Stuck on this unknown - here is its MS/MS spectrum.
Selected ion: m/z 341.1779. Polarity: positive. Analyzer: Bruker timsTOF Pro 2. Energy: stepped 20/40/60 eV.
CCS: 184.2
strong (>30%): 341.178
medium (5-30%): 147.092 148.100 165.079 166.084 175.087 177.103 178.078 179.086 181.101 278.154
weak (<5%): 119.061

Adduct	[M+H]+
Formula	C19H21FN4O
Smiles	CN1CCN(C(=O)c2ccc(N3CCCC3)nc2)c2cc(F)ccc21
